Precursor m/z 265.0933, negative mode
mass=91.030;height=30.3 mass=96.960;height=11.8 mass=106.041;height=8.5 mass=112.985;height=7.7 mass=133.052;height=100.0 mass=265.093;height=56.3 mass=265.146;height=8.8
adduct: [M-H]-
formula: C11H14N4O4
precursor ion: C11H13N4O4-
groups: alcohol; pyrimidine
smiles: O1C(CO)C(O)C(O)C1n1ccc2c(N)ncnc21
name: tubercidin
instrument: Orbitrap ID-X
collision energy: stepped or merged NCE 20/30/60
